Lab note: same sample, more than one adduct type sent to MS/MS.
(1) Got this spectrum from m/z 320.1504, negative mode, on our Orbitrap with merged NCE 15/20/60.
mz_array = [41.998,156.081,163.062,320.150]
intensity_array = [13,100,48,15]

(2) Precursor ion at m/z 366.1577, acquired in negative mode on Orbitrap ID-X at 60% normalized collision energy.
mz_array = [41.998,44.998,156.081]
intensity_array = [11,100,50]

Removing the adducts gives 321.1577 from 320.1504 as [M-H]-, 321.1595 from 366.1577 as [M+HCOO]-.
{"formula": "C18H19N5O", "fragments": "from the [M+HCOO]- precursor, 41.998 CNO-", "smiles": "O=C(NCCNc1ncccn1)C(c1ccccc1)n1cccc1"}
